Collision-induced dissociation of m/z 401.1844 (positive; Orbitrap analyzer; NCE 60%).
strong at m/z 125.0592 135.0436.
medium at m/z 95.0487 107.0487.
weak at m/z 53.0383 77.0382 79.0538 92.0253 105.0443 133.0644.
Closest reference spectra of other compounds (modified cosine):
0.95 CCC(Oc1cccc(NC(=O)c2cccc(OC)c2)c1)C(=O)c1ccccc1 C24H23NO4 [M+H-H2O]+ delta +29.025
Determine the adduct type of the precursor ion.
[M+H]+
What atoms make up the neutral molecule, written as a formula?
C25H24N2O3
Q: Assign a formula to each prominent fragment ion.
135.0436 C8H7O2+, 107.0487 C7H7O+, 95.0487 C6H7O+, 92.0253 C6H4O+
What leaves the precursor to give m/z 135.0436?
C17H18N2O
Key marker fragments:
135.0436 = methylenedioxybenzyl or methoxybenzoyl, 77.0382 = phenyl
To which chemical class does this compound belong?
Indoles and derivatives
Anyone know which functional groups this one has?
amide; methoxy; benzene ring; indole
Give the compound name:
N-[2-(1H-indol-3-yl)-2-(4-methoxyphenyl)ethyl]-3-methoxybenzamide
Any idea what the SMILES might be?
COc1ccc(C(CNC(=O)c2cccc(OC)c2)c2c[nH]c3ccccc23)cc1
